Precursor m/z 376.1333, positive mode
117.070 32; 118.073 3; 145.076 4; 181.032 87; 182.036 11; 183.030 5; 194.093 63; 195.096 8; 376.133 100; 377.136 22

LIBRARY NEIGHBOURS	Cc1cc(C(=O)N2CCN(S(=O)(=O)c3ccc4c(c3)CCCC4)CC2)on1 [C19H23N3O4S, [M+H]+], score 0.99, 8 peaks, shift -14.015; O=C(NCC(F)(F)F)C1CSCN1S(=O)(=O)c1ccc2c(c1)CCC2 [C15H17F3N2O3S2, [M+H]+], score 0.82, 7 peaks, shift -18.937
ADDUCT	[M+H]+
NEUTRAL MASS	375.1253
CANDIDATE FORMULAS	C10H20ClF6N5O (-0.1 ppm), C18H21N3O4S (+2.0 ppm), C17H24Cl2FN3O (-5.4 ppm), C18H18FN3O5 (+7.9 ppm), C15H29Cl2FNO2P (-9.8 ppm); 102 CHNOPSFCl formulas within 10 ppm
FORMULA	C18H21N3O4S
FRAGMENTS	194.093 C9H12N3O2+; 181.032 C9H9O2S+; 117.070 C9H9+
SMILES	c12ccc(S(=O)(=O)N3CCN(C(=O)c4cc(C)no4)CC3)cc1CCC2
INSTRUMENT	Bruker timsTOF Pro 2
COLLISION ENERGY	20 eV
CCS	190.2
